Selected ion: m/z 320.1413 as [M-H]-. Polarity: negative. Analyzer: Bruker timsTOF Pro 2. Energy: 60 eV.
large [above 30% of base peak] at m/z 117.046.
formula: C19H19N3O2
precursor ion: C19H18N3O2-
fragments: 117.046 C7H5N2-
smiles: O=C(Nc1cccc(Cn2cnc3ccccc32)c1)C1CCOC1
